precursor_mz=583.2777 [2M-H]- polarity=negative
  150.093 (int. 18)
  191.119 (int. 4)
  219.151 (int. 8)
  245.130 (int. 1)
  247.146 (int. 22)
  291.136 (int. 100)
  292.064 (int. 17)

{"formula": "C15H20N2O4", "precursor_ion": "C30H39N4O8-", "smiles": "CC(C)Cc1cc(C(=O)N2CCCC2C(=O)O)cc(O)n1", "instrument": "Bruker timsTOF Pro 2", "collision_energy": "stepped 20/40/60 eV", "ccs": "228.5"}
